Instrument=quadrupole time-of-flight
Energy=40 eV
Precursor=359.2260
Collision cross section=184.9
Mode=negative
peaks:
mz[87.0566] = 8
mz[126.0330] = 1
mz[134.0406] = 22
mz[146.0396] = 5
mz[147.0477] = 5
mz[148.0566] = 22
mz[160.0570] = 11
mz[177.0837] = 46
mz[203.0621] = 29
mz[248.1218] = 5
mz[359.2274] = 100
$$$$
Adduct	[M-H]-
Neutral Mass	360.2325
Fragments	248.1218 C13H15FN3O-; 203.0621 C11H8FN2O-; 177.0837 C10H10FN2-; 160.0570 C10H7FN-; 148.0566 C9H7FN-; 146.0396 C9H5FN-; 134.0406 C8H5FN-; 87.0566 C3H7N2O-
Formula	C20H29FN4O
Smiles	CCN(CCCN1CCCC1)C(=O)NCCc1c[nH]c2ccc(F)cc12
